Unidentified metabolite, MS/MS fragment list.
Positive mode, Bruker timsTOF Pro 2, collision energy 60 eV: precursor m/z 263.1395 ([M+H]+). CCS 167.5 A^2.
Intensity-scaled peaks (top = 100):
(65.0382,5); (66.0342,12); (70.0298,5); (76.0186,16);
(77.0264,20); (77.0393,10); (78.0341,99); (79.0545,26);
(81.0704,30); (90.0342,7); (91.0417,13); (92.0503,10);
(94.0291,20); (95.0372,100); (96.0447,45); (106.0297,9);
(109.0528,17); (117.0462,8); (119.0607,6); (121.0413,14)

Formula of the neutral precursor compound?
C14H18N2O3
Predicted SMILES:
O=C(c1cc[nH]c(=O)c1)N1CCOC2(CCCC2)C1
